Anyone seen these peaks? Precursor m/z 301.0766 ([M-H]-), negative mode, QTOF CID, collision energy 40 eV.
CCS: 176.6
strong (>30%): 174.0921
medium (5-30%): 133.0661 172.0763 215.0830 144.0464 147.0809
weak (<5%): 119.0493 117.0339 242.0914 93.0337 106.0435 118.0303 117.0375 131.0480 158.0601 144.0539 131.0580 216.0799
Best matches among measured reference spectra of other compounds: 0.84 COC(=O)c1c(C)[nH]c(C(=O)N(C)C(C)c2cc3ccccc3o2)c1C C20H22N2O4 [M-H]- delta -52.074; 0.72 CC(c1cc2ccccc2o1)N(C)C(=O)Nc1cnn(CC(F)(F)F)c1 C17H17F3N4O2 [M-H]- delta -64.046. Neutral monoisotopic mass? 302.0837. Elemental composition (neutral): C14H14N4O2S. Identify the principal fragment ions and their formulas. 174.0921 C11H12NO-, 172.0763 C11H10NO-, 133.0661 C9H9O-. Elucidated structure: CC(c1cc2ccccc2o1)N(C)C(=O)Nc1nncs1.
